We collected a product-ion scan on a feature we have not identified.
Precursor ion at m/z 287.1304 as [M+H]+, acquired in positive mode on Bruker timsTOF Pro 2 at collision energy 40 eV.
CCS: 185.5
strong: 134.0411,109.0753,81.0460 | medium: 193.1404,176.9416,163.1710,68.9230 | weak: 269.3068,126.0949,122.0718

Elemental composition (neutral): C15H15FN4O
Give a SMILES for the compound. N#Cc1ccc(F)c(CNC2CCOC2c2ccn[nH]2)c1
